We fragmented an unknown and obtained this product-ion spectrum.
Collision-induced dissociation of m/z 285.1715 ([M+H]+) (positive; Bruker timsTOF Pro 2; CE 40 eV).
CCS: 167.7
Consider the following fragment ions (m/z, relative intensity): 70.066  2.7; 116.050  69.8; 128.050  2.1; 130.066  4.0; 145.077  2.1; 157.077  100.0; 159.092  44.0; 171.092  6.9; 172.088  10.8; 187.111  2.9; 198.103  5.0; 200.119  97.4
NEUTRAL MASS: 284.1637
PRECURSOR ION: C16H21N4O+
FORMULA: C16H20N4O
NAME: N-cyclopropyl-2-{methyl[(4-methylquinazolin-2-yl)methyl]amino}acetamide
SMILES: C(=O)(CN(C)Cc1nc(C)c2ccccc2n1)NC1CC1
